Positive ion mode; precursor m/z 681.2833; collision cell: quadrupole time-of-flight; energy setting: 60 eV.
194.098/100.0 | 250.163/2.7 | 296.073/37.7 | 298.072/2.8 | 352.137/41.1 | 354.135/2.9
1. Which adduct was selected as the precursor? [2M+Na]+
2. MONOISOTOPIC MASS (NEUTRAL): 329.1461
3. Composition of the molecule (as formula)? C16H24FNO3S
4. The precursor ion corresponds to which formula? C32H48F2N2NaO6S2+
